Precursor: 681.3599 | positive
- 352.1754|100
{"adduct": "[2M+Na]+", "formula": "C17H23N5O2", "instrument": "Bruker timsTOF Pro 2", "collision_energy": "40 eV", "ccs": "265.1"}
